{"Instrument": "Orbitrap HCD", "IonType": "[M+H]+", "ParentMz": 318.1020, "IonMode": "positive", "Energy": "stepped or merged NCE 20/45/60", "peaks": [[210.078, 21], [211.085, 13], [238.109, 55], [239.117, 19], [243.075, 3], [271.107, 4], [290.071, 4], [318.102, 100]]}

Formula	C14H15N5O2S
Smiles	CCn1cnc2c(Nc3ccc(S(C)(=O)=O)cc3)ncnc21
